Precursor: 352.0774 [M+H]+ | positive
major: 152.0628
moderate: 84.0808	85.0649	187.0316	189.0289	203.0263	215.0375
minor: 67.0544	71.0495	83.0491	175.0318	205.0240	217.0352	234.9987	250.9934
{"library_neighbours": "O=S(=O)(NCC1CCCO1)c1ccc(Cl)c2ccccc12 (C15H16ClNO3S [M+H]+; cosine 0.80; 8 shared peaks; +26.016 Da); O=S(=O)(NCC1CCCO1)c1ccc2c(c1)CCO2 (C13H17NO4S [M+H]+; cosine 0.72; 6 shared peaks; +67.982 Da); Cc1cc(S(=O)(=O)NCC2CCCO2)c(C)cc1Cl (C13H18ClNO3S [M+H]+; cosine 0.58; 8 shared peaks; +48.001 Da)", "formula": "C17H18ClNO3S", "precursor_ion": "C17H19ClNO3S+", "fragments": "250.9934 C12H8ClO2S+; 187.0316 C12H8Cl+; 152.0628 C12H8+; 85.0649 C5H9O+; 84.0808 C5H10N+; 67.0544 C5H7+", "rdbe": "9", "groups": "sulfonamide; benzene ring; aryl chloride", "smiles": "O=S(=O)(NCC1CCCO1)c1ccc(-c2ccc(Cl)cc2)cc1", "instrument": "Bruker timsTOF Pro 2", "collision_energy": "40 eV", "ccs": "184.3"}
